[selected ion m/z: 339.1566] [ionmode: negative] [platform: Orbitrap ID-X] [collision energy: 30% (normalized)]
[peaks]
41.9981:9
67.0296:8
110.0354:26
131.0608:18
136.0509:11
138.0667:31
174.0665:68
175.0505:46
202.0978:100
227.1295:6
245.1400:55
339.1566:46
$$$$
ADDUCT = [M-H]-
FORMULA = C17H20N6O2
SMILES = c1(C(=O)NCCN(CC)C(=O)c2cc(C)cc3cn[nH]c23)ccn[nH]1
